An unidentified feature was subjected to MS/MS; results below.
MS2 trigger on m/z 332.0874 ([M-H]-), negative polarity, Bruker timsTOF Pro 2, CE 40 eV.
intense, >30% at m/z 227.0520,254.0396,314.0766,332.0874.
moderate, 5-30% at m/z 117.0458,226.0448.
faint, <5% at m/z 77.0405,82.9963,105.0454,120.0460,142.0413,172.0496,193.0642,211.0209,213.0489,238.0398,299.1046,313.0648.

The [M-H]- assignment implies a neutral mass of 332.0874 + 1.0073 = 333.0947 Da.
Of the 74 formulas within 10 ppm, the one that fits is C19H15N3OS (+3.3 ppm, RDBE 14).
Key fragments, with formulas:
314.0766 C19H12N3S-, loss of water (H2O)
254.0396 C13H8N3OS-, loss of benzene (C6H6)
226.0448 C12H8N3S-, loss of C7H6O
77.0405 C6H5-, loss of C13H9N3OS
Parts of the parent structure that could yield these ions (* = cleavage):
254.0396 *C(=O)Nc1c(-c2cccs2)nc2ccc(C)cn12
226.0448 *Nc1c(-c2cccs2)nc2ccc(C)cn12
77.0405 *c1ccccc1
The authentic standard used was N-[6-methyl-2-(thiophen-2-yl)imidazo[1,2-a]pyridin-3-yl]benzamide, C19H15N3OS, SMILES Cc1ccc2nc(-c3cccs3)c(NC(=O)c3ccccc3)n2c1.
